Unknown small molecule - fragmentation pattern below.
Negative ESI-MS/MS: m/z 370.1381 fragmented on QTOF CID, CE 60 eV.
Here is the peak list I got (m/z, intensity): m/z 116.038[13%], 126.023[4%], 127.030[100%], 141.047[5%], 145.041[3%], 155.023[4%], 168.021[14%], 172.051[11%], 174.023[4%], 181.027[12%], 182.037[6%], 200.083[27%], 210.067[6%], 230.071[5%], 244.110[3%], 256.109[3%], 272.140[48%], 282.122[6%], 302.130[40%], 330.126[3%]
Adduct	[M-H]-
Formula	C17H20F3N3O3
Smiles	CCN(CC1CCOC1)C(=O)c1ccc2c(c1)[nH]c(=O)n2CC(F)(F)F
